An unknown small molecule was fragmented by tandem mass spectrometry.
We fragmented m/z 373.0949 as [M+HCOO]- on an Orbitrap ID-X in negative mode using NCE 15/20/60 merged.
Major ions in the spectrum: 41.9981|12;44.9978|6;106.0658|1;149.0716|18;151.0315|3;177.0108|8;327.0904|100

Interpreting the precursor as [M+HCOO]- gives M = 373.0949 - 44.9982, i.e. 328.0967 Da.
38 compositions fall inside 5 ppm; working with C18H17ClN2O2 (-3.5 ppm; RDBE 11).
Sub-formulas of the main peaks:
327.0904 C18H16ClN2O2-, loss of formic acid from the adduct (CH2O2)
177.0108 C10H6ClO-, loss of C9H12N2O3
149.0716 C8H9N2O-, loss of C11H9ClO3
41.9981 CNO-, loss of C18H18ClNO3; cyanate
Possible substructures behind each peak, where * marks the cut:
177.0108 *C(=O)C1CC1c1ccc(Cl)cc1
149.0716 *Nc1ccc(C)c(C(N)=O)c1
Answer: C18H17ClN2O2, Cc1ccc(NC(=O)C2CC2c2ccc(Cl)cc2)cc1C(N)=O
